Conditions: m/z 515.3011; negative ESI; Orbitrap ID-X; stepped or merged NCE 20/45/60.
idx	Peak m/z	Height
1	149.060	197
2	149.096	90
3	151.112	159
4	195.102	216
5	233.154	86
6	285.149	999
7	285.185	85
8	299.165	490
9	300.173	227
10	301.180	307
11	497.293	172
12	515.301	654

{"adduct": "[M-H]-", "formula": "C30H44O7", "smiles": "CC(CC(=O)CC(C)C1CC(O)C2(C)C3=C(C(=O)CC12C)C1(C)CCC(=O)C(C)(C)C1CC3O)C(=O)O", "name": "Ganoderic acid A"}
